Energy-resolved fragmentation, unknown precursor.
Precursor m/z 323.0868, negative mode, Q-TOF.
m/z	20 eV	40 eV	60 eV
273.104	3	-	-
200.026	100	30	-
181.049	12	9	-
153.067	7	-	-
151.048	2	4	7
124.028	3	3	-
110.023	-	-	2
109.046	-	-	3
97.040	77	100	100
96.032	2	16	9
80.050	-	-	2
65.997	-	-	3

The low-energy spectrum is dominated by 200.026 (C7H8N2O3S-), the high-energy spectrum by 97.040 (C4H5N2O-).
- Which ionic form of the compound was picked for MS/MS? [M-H]-
- Determine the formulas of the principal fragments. 200.026 C7H8N2O3S-, 181.049 C10H10FS-, 97.040 C4H5N2O-
- Assigned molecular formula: C15H17FN2O3S
- SMILES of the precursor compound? Cc1cc(NC(=O)C(C)S(=O)Cc2ccc(C)c(F)c2)on1
